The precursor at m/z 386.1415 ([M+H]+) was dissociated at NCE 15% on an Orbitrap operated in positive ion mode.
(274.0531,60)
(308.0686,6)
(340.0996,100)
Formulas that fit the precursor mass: C9H23F3N5O6P (+1.1 ppm), C18H21F2NO6 (+1.4 ppm), C21H23NO4S (-1.4 ppm), C11H24ClF4N5OS (+4.2 ppm); 58 CHNOPSFCl formulas within 5 ppm. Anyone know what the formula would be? C21H23NO4S. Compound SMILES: CCOC(=O)c1c(N2C(=O)C3C4C=CC(C4)C3C2=O)sc2c1CCC(C)C2.
